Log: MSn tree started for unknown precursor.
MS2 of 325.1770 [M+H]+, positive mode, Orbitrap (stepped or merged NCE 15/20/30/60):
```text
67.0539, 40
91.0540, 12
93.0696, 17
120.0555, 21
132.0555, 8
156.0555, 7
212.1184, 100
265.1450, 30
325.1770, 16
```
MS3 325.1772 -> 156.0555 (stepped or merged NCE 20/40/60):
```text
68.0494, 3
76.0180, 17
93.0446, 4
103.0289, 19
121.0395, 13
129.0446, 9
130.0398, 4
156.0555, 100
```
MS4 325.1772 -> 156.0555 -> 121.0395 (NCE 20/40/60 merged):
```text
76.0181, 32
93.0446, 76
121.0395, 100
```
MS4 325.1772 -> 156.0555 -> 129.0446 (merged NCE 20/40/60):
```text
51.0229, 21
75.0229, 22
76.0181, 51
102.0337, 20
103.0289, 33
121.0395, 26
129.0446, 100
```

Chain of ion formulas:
C17H21N6O+ -(C8H15N3O)-> C9H6N3+ -(CHN)-> C8H5N2+
formula	C17H20N6O
smiles	COCc1cn(C2CC3CCC(C2)N3c2ncccc2C#N)nn1
